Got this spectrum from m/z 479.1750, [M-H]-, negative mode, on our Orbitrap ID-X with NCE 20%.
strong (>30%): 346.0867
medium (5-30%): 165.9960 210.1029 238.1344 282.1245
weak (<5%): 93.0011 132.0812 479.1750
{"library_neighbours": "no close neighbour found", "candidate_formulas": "C18H30F6N4S2 (+1.4 ppm), C25H28N4O4S (-1.8 ppm), C15H23F3N10O5 (+3.7 ppm); 151 CHNOPSFCl formulas within 5 ppm", "formula": "C25H28N4O4S", "fragments": "346.0867 C16H16N3O4S-; 238.1344 C15H16N3-; 165.9960 C7H4NO2S-; 132.0812 C9H10N-", "name": "1-(4-CYANOBENZENESULFONYL)-N-[1-OXO-1-(1,2,3,4-TETRAHYDROQUINOLIN-1-YL)PROPAN-2-YL]PIPERIDINE-4-CARBOXAMIDE", "smiles": "CC(NC(=O)C1CCN(S(=O)(=O)c2ccc(C#N)cc2)CC1)C(=O)N1CCCc2ccccc21"}
